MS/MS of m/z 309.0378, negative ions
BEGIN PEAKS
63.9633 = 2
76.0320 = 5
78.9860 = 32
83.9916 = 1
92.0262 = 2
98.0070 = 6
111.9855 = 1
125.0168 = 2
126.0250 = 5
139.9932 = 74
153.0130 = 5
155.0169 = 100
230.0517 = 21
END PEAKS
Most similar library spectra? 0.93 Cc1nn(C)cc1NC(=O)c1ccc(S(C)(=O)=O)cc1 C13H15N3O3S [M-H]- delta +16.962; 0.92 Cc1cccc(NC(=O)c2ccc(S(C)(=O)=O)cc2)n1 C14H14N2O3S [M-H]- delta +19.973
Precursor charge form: [M-H]-
Elemental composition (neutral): C13H14N2O3S2
Output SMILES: Cc1nc(CNC(=O)c2ccc(S(C)(=O)=O)cc2)cs1
Instrument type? Bruker timsTOF Pro 2
Energy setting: 40 eV
Collision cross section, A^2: 177.1
